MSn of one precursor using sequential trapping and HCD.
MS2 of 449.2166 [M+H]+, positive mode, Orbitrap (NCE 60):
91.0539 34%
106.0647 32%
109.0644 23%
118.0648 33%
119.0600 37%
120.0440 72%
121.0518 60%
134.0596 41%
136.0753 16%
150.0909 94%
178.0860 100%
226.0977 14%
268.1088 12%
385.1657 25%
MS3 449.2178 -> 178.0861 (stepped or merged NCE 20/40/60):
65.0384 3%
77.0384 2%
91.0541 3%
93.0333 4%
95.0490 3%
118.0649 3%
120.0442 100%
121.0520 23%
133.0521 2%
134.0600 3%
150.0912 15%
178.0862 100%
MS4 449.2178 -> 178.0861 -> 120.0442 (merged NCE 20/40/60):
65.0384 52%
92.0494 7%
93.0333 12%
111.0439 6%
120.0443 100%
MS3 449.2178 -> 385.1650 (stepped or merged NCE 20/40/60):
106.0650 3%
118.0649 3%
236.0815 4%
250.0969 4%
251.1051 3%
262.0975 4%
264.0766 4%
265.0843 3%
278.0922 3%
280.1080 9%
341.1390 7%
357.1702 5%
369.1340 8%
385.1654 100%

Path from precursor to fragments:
C25H29N4O4+ -(C2H8O2)-> C23H21N4O2+
Which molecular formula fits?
C25H28N4O4
Proposed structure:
CCOC(=O)c1nn(-c2ccc(C)cc2)c(=O)cc1N1CCN(c2ccccc2OC)CC1
